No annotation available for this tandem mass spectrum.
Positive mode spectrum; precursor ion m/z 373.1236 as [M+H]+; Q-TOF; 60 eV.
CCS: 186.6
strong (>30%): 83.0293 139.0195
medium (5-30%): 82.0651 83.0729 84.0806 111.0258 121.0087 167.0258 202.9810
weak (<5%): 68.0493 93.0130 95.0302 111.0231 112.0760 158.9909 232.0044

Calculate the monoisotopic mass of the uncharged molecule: 372.1155
Write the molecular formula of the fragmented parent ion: C16H22FN2O5S+
Interpret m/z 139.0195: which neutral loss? C9H18N2O3S
From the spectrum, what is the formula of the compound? C16H21FN2O5S
How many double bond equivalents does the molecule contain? 7
Substructures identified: carboxylic acid; amide; sulfonamide; benzene ring; piperidine; aryl fluoride
Structure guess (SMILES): O=S(=O)(c1ccc(C(=O)O)c(F)c1)N1CCCC(NC(=O)C(C)C)C1
